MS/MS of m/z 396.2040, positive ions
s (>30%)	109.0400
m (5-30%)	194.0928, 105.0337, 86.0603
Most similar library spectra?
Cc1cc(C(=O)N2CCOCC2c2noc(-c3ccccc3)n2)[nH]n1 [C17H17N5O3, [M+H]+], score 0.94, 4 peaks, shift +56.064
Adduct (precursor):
[M+H]+
Neutral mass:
395.1957
Formula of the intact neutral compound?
C21H25N5O3
Main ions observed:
194.0928 C9H12N3O2+, 109.0400 C5H5N2O+, 86.0603 C4H8NO+
Molecular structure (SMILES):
Cc1cc(C(=O)N2CCOCC2c2noc(-c3ccccc3)n2)nn1C(C)(C)C
Which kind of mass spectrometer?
Bruker timsTOF Pro 2
CE:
40 eV
CCS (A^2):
200.9
